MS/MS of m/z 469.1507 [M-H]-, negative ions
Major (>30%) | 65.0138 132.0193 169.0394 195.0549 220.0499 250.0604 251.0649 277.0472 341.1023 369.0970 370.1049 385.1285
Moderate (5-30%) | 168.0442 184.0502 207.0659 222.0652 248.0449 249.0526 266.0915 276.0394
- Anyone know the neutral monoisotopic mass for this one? 470.1590
- Proposed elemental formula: C26H22N4O5
- Please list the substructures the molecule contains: amide, methoxy, benzene ring, pyrazole
- Structural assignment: COc1ccc(C2CC(c3c(O)cc(C)oc3=O)=Nc3c(C(=O)Nc4ccccc4)cnn32)cc1
- Which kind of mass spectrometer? Orbitrap ID-X
- Which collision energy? 60% (normalized)
